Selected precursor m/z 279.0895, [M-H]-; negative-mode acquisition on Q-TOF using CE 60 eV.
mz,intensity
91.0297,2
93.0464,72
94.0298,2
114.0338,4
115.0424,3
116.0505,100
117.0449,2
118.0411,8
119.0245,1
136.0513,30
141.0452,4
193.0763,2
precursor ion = C15H11N4O2-
formula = C15H12N4O2
rdbe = 12
smiles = NC(=O)c1ccc(NC(=O)c2cccc3cc[nH]c23)cn1
